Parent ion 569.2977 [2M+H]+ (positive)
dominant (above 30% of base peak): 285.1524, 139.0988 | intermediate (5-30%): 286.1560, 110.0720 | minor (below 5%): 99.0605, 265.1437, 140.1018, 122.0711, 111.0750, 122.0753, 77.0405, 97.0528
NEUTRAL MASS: 284.1449
FORMULA: C13H18F2N4O
SMILES: C1C(C(=O)NCc2nncn2C2CC2)CCCC1(F)F
INSTRUMENT: Bruker timsTOF Pro 2
COLLISION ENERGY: 20/40/60 eV combined
CCS: 223.4
